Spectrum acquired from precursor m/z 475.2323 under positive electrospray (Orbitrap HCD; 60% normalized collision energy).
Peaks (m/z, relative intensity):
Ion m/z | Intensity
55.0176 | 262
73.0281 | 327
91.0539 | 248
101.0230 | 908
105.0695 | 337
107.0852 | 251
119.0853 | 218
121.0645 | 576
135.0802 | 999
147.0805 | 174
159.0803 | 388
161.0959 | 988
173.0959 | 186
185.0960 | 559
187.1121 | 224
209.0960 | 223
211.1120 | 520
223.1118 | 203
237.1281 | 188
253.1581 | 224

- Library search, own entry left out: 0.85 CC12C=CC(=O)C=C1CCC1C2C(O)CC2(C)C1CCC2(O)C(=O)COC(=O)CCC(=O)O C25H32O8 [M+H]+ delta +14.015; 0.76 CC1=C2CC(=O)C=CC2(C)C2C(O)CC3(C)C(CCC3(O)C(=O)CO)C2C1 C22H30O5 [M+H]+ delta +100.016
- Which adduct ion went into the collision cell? [M+H]+
- What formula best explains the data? C26H34O8
- Which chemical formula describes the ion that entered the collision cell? C26H35O8+
- Proposed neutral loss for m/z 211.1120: C11H20O7
- Connectivity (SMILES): C1(O)CC2(C)C(CCC2(O)C(=O)COC(=O)CCC(=O)O)C2CC(C)C3=CC(=O)C=CC3(C)C12
- Record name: Methylprednisolone hemisuccinate
